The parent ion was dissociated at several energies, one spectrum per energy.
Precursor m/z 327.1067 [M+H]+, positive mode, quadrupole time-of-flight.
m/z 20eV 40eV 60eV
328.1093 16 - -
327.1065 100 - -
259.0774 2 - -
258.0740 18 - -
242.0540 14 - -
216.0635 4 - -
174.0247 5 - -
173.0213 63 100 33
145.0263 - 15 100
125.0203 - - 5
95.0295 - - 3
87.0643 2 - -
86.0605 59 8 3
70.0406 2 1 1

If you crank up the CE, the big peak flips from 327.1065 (C14H14F3N4O2+) to 145.0263 (C7H4F3+).
{"fragments": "258.0740 C12H11F3NO2+; 173.0213 C8H4F3O+; 145.0263 C7H4F3+; 86.0605 C4H8NO+", "formula": "C14H13F3N4O2", "smiles": "O=C(c1ccc(C(F)F)c(F)c1)N1CCOCC1c1nc[nH]n1"}
